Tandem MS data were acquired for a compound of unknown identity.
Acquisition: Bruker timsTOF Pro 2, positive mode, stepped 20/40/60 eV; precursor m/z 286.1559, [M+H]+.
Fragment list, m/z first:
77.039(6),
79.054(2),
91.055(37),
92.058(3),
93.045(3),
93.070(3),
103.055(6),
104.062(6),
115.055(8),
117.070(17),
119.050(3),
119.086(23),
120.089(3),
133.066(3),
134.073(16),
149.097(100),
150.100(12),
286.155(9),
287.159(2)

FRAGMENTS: 149.097 C10H13O+; 134.073 C7H8N3+; 119.086 C9H11+; 117.070 C9H9+; 115.055 C9H7+; 103.055 C8H7+; 91.055 C7H7+; 77.039 C6H5+
FORMULA: C16H19N3O2
GROUPS: amide; methoxy; benzene ring
SMILES: n1cc(C(=O)NCCc2cc(C)ccc2OC)ncc1C
